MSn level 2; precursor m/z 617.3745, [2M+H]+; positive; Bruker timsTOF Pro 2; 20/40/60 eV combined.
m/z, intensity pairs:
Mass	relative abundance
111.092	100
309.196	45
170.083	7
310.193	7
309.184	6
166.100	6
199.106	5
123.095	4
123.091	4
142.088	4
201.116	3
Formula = C15H24N4O3
Name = 1-{[(3-ethyl-1-methyl-1H-pyrazol-4-yl)methyl]carbamoyl}-5-methylpiperidine-3-carboxylic acid
Smiles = CCc1nn(C)cc1CNC(=O)N1CC(C)CC(C(=O)O)C1
